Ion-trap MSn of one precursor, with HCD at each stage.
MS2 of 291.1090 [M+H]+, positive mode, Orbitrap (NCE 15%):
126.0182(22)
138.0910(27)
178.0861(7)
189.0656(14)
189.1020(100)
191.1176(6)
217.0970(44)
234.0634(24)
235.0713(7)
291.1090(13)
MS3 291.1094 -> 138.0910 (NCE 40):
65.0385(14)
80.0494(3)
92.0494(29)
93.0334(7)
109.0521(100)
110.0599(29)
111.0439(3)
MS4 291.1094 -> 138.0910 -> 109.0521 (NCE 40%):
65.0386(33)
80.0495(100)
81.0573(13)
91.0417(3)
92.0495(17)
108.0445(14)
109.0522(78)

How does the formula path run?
C13H15N4O4+ -(C5H3N3O3)-> C8H12NO+ -(C2H5)-> C6H7NO+
1. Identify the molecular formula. C13H14N4O4
2. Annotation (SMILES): CCOc1ccccc1NC(=O)c1cn(CC(=O)O)nn1
